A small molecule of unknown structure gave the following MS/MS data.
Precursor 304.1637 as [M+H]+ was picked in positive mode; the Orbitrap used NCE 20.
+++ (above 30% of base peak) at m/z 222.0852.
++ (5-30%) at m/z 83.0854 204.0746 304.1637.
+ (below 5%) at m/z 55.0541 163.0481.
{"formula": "C14H20F3N3O", "smiles": "Cc1cc(C(F)(F)F)nn1CC(=O)N(C)C1CCCCC1"}
